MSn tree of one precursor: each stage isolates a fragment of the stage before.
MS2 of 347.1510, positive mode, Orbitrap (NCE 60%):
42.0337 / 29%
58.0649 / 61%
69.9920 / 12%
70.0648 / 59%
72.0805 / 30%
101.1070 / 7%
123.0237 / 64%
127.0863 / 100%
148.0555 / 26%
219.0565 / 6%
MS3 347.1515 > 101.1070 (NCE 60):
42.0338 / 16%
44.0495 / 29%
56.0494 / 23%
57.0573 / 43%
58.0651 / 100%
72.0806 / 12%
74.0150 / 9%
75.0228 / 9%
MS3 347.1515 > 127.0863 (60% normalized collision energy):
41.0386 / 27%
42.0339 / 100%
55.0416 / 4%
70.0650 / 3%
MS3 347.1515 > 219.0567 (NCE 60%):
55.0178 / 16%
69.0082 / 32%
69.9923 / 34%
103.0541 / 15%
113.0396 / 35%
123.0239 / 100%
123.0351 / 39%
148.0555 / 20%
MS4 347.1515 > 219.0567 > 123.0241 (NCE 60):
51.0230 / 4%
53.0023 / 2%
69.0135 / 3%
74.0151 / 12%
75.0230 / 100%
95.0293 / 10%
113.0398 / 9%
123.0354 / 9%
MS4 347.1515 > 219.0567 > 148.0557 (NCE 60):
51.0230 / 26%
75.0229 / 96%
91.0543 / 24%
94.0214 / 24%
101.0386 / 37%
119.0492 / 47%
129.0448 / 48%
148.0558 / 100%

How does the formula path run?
C17H20FN4O3+ -(C12H7FN2O3)-> C5H13N2+
C17H20FN4O3+ -(C11H9FN2O2)-> C6H11N2O+
C17H20FN4O3+ -(C6H12N2O)-> C11H8FN2O2+ -(C2HNO2)-> C9H7FN+
Name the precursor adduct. [M+H]+
Identify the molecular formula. C17H19FN4O3
Translate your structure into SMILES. o1nc(NC(=O)N2CC(=O)N(C)C(C)C2)c(C)c1-c1ccccc1F
